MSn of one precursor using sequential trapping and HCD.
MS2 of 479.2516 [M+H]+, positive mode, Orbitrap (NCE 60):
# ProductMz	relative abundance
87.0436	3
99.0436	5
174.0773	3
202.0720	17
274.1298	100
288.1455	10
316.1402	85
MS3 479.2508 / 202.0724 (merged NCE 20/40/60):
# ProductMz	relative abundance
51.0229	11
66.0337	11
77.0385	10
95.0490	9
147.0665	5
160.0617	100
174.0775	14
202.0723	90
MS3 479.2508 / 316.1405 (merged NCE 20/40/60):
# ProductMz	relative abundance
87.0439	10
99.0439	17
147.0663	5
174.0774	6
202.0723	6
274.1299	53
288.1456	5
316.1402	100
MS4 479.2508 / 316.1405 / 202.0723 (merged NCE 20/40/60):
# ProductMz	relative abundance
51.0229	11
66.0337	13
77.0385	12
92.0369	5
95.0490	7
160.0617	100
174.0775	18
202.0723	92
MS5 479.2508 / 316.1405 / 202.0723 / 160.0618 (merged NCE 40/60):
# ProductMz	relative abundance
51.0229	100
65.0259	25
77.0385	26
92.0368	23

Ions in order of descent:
C24H31N8O3+, minus C15H23N3O2 gives C9H8N5O+
C24H31N8O3+, minus C9H13N3 gives C15H18N5O3+, minus C6H10O2 gives C9H8N5O+, minus C2H2O gives C7H6N5+
{"formula": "C24H30N8O3", "smiles": "O=C(CCc1nnc2ccc(N3CCC4(CC3)OCCO4)nn12)N1CCN(c2ccccn2)CC1"}
